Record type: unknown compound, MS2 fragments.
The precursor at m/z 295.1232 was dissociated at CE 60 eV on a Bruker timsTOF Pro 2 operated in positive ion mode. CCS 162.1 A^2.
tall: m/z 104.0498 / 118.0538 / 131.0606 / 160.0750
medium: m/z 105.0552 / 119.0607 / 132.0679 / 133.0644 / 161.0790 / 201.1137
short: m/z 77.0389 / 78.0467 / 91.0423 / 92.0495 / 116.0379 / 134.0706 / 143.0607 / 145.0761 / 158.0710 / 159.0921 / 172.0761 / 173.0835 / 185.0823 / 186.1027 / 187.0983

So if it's [M+H]+, the molecule itself is 295.1232 - 1.0073 = 294.1159 Da.
Mass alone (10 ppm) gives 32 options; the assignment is C13H18N4O2S, error +3.0 ppm, RDBE 7.
Sub-formulas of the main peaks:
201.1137 C11H13N4+, loss of C2H6O2S
186.1027 C11H12N3+, loss of C2H7NO2S
92.0495 C6H6N+, loss of C7H13N3O2S
Assign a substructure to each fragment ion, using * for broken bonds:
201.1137 *Nc1ccccc1-c1nncn1C(C)C
186.1027 *c1ccccc1-c1nncn1C(C)C
92.0495 *Nc1ccccc1*
Record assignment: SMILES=CCS(=O)(=O)Nc1ccccc1-c1nncn1C(C)C; formula=C13H18N4O2S
